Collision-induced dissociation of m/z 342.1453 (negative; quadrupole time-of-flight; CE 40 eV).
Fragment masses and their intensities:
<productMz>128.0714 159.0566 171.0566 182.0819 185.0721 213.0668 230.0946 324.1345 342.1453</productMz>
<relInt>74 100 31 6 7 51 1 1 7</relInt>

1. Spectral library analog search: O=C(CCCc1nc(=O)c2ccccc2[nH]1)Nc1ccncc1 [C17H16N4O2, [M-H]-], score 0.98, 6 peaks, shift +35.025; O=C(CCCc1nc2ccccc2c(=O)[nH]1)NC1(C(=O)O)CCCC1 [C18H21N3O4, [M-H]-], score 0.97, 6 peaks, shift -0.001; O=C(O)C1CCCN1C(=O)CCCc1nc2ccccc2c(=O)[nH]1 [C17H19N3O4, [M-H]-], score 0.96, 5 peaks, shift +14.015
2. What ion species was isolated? [M-H]-
3. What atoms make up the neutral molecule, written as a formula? C18H21N3O4
4. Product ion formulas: 213.0668 C12H9N2O2-, 185.0721 C11H9N2O-, 182.0819 C9H12NO3-, 171.0566 C10H7N2O-, 159.0566 C9H7N2O-, 128.0714 C6H10NO2-
5. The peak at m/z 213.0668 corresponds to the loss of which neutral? C6H11NO2
6. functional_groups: carboxylic acid, amide, benzene ring, pyrimidine
7. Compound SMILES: O=C(CCCc1nc2ccccc2c(=O)[nH]1)NC1CCC(C(=O)O)C1
